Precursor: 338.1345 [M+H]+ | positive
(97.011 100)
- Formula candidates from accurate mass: C16H20FN3O2S (+3.6 ppm), C13H24NO7P (-5.4 ppm), C11H23N5O3S2 (+8.9 ppm); 58 CHNOPSFCl formulas within 10 ppm
- Empirical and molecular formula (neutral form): C16H20FN3O2S
- Predicted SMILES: Cc1cc(C(=O)N(C)CC2CC(F)CN2Cc2cccs2)on1
- Identify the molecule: N-{[(2S,4S)-4-fluoro-1-[(thiophen-2-yl)methyl]pyrrolidin-2-yl]methyl}-N,3-dimethyl-1,2-oxazole-5-carboxamide
- MS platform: Bruker timsTOF Pro 2
- Collision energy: 40 eV
